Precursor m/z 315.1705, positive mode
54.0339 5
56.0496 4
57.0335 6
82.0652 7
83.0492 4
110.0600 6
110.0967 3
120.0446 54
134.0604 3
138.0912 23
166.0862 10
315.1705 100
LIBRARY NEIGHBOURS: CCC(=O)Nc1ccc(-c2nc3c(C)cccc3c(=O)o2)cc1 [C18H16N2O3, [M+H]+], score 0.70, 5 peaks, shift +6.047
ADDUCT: [M+H]+
NEUTRAL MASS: 314.1630
CANDIDATE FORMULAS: C18H22N2O3 (+0.6 ppm), C15H23FN2O4 (-3.1 ppm), C16H27O4P (-4.7 ppm); 18 CHNOPSFCl formulas within 5 ppm
FORMULA: C18H22N2O3
PRECURSOR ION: C18H23N2O3+
GROUPS: amide, benzene ring
SMILES: C(C)c1noc(CC)c1CC(=O)N1c2ccccc2OCC1C
INSTRUMENT: Orbitrap ID-X
COLLISION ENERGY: merged NCE 15/20/30/60
